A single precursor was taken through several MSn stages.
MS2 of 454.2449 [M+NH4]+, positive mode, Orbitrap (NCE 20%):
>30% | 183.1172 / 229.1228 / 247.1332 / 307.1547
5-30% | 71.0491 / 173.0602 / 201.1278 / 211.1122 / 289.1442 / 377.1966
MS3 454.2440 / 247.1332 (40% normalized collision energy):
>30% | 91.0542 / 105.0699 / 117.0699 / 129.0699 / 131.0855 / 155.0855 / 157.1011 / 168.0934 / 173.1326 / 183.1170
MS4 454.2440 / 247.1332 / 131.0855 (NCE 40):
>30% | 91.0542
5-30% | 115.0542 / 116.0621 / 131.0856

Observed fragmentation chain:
C23H36NO8+, minus C8H17NO5 gives C15H19O3+, minus C5H8O3 gives C10H11+
What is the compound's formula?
C23H32O8
What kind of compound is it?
Lipids and lipid-like molecules > Prenol lipids > Terpene lactones
NPClassifier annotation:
Terpenoids / Sesquiterpenoids
Proposed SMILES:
C=C1C(=O)OC2CC(COC(=O)C(C)C)=C(C(C)CCCOC(C)=O)C(OC(C)=O)C12
